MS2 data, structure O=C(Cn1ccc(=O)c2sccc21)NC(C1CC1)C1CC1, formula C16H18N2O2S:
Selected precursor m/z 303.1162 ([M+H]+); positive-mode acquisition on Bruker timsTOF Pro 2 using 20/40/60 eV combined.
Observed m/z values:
```text
67.054   4 [C5H7+]
95.086   4 [C7H11+]
136.022   8 [C7H6NS+]
152.017   60 [C7H6NOS+]
164.017   8 [C8H6NOS+]
165.025   15 [C8H7NOS+]
192.012   6 [C9H6NO2S+]
209.039   42 [C9H9N2O2S+]
211.035   3 [C12H7N2S+]
303.117   100 [C16H19N2O2S+]
```
